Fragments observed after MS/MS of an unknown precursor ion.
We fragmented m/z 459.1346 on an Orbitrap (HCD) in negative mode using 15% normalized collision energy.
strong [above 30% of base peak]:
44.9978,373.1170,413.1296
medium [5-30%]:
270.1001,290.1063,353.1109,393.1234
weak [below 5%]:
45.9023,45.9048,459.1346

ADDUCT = [M+HCOO]-
NEUTRAL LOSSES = CH2O2 (formic acid from the adduct) to 413.1296
FORMULA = C17H20F6N2O3
CLASS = Benzene and substituted derivatives / Benzoic acids and derivatives
SMILES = O=C(NCC1CCCCN1)c1cc(OCC(F)(F)F)ccc1OCC(F)(F)F
NAME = flecainide
